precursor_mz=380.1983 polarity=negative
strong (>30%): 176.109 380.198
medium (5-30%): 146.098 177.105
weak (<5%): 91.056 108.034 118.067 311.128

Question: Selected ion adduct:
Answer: [M-H]-
Question: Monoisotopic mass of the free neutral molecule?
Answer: 381.2052
Question: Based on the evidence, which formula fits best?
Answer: C22H27N3O3
Question: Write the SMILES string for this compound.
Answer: c1cc(NC(=O)N2CCCOC(c3ccccc3)C2)cnc1OC1CCCC1
Question: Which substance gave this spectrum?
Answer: N-[6-(cyclopentyloxy)pyridin-3-yl]-2-phenyl-1,4-oxazepane-4-carboxamide
Question: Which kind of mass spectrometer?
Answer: Bruker timsTOF Pro 2
Question: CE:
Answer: 20 eV
Question: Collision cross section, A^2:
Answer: 207.0
